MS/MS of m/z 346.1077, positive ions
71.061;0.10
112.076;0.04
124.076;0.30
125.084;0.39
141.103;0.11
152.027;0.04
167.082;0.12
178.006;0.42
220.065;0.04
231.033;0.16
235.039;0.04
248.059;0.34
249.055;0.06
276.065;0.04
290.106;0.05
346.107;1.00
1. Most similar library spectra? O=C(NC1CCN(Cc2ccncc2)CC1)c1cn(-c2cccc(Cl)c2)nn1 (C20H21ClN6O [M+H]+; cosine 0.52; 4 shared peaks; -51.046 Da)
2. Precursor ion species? [M+H]+
3. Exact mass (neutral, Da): 345.0993
4. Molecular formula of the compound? C16H16ClN5O2
5. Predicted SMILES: CCCc1ncc(CNC(=O)c2cn(-c3ccccc3Cl)nn2)o1
6. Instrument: Bruker timsTOF Pro 2
7. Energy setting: 20 eV
